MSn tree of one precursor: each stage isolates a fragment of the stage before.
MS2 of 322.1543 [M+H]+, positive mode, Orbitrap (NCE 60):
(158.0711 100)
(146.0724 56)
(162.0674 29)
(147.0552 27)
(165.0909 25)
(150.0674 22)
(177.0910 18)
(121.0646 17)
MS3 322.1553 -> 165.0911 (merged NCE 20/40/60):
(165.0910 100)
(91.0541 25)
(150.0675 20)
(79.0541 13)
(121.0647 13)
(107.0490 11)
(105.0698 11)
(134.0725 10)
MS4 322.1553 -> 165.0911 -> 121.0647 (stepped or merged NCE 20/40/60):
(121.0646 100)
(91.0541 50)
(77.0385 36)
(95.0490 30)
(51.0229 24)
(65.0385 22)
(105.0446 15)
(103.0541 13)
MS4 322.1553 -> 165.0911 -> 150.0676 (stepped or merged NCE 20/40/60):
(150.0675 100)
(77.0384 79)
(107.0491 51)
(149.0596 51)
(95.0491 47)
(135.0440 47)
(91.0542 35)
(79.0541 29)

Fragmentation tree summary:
C19H20N3O2+ -(C9H7N3)-> C10H13O2+ -(C2H4O)-> C8H9O+
C19H20N3O2+ -(C9H7N3)-> C10H13O2+ -(CH3)-> C9H10O2+
Formula: C19H19N3O2
Smiles: COc1cc2c(cc1OC)CN(c1cnc3ccccc3n1)CC2
Name: 2-(6,7-dimethoxy-1,2,3,4-tetrahydroisoquinolin-2-yl)quinoxaline
